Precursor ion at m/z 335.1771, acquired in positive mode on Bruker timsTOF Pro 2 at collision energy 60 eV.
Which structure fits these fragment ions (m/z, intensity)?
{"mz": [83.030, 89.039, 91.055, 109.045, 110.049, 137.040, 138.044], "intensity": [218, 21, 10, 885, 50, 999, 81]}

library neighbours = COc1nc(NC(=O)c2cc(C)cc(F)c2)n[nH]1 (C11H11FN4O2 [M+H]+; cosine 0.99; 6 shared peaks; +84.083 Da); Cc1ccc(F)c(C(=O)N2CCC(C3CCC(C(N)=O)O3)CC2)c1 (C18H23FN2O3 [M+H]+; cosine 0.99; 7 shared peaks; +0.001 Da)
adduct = [M+H]+
formula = C18H23FN2O3
fragments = 137.040 C8H6FO+; 109.045 C7H6F+
smiles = Cc1cccc(C(=O)N2CCC(C3OCCC3C(N)=O)CC2)c1F
